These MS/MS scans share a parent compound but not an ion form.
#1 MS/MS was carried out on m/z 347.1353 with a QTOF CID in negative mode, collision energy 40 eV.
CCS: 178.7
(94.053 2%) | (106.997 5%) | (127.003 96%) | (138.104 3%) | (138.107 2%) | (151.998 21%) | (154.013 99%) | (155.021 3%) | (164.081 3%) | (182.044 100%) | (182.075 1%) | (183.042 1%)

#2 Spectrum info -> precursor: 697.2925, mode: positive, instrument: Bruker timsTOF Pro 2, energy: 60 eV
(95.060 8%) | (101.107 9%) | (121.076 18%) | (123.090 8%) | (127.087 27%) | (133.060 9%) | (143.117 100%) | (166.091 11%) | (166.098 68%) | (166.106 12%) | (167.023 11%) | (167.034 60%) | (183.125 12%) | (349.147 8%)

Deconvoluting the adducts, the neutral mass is 348.1426 from 347.1353 as [M-H]-; 348.1426 from 697.2925 as [2M+H]+.
{"formula": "C17H21FN4OS", "fragments": "from the [2M+H]+ precursor, 166.098 C8H12N3O+, 143.117 C7H15N2O+, 127.087 C6H11N2O+, 121.076 C7H9N2+, 101.107 C5H13N2+", "smiles": "c12c(F)cccc1C(NC(=O)NCCCc1cn[nH]c1C)CCS2"}
